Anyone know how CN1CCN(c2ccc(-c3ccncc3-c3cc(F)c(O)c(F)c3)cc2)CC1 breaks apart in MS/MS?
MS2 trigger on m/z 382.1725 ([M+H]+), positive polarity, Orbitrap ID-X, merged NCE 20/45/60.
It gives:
# LOW, ≤ 5 %
42.0336 [C2H4N+], 56.0491 [C3H6N+], 72.0803 [C4H10N+], 119.0724 [C8H9N+], 282.0724 [C17H10F2NO+], 284.0883 [C17H12F2NO+], 305.1085 [C19H14FN2O+], 309.0839 [C18H11F2N2O+], 310.0918 [C18H12F2N2O+], 323.0992 [C19H13F2N2O+]
# MID, 5–30 %
70.0647 [C4H8N+], 311.0990 [C18H13F2N2O+], 325.1145 [C19H15F2N2O+]
# HIGH, > 30 %
58.0648 [C3H8N+], 382.1723 [C22H22F2N3O+]
